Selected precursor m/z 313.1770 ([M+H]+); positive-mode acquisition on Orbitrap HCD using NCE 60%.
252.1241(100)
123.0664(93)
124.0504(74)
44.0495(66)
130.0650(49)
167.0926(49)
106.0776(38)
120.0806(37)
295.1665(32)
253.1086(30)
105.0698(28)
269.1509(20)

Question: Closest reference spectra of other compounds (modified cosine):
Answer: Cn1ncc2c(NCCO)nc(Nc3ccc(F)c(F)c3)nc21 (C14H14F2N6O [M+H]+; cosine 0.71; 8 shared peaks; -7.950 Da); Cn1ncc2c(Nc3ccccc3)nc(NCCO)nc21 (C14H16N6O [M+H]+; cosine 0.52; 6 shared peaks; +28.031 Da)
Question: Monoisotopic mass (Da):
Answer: 312.1699
Question: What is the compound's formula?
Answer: C16H20N6O
Question: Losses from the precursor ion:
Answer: H2O (water) to 295.1665
Question: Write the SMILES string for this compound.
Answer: Cc1cc(C)cc(Nc2nc(NCCO)c3cnn(C)c3n2)c1
